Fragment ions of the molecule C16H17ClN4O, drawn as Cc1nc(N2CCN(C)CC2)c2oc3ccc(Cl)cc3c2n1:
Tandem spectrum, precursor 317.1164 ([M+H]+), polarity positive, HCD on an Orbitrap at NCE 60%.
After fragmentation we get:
42.0338 ... 9.1 "C2H4N+"; 58.0650 ... 9.7 "C3H8N+"; 84.0806 ... 11.8 "C5H10N+"; 192.0214 ... 9.5; 217.0168 ... 93.2 "C11H6ClN2O+"; 219.0326 ... 49.5 "C11H8ClN2O+"; 233.0482 ... 28.6; 260.0593 ... 100.0 "C13H11ClN3O+"
